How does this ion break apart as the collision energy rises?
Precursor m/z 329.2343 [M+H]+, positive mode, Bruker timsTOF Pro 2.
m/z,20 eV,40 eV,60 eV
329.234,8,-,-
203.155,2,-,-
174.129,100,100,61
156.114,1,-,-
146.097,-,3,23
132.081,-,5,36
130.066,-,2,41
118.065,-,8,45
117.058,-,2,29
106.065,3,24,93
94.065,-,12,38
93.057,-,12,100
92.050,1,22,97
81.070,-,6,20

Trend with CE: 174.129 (C12H16N+) dominant early, 93.057 (C6H7N+) dominant late.
FRAGMENTS	174.129 C12H16N+; 146.097 C10H12N+; 132.081 C9H10N+; 130.066 C9H8N+; 118.065 C8H8N+; 117.058 C8H7N+; 106.065 C7H8N+; 94.065 C6H8N+
FORMULA	C19H28N4O
SMILES	CC(C)Cc1noc(CNC(c2cccnc2)C2CCCCC2)n1
